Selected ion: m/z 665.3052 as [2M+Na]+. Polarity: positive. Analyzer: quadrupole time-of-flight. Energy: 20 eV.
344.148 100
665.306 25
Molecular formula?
C17H23NO5
